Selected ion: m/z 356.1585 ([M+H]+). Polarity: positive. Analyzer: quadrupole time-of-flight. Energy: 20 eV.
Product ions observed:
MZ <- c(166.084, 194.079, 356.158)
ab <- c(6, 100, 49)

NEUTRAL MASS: 355.1508
FORMULA: C17H20F3N3O2
FRAGMENTS: 194.079 C8H11F3NO+; 166.084 C7H11F3N+
GROUPS: amide, lactam, tertiary amine, benzene ring, piperidine, trifluoromethyl
SMILES: O=C1CCc2ccc(NC(=O)C3CCN(CC(F)(F)F)CC3)cc2N1
